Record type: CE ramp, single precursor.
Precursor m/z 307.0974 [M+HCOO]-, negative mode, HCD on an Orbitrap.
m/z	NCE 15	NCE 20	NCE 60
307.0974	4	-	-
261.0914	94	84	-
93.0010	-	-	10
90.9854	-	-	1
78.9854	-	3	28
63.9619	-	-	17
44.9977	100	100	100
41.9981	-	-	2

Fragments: 261.0914 C10H17N2O4S-; 93.0010 C2H5O2S-; 78.9854 CH3O2S-; 63.9619 O2S-
Formula: C10H18N2O4S
Smiles: O=C(NC1CCCS(=O)(=O)C1)N1CCOCC1
